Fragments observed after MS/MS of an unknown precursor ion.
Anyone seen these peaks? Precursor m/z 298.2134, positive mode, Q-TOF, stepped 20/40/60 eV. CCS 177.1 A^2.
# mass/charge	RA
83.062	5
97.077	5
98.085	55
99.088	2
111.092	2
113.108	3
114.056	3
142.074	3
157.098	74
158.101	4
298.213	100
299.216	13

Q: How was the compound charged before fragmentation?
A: [M+H]+
Q: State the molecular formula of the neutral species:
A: C15H27N3O3
Q: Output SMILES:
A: CC1CC(C)CN(C(=O)CN2CCN(CC(=O)O)CC2)C1
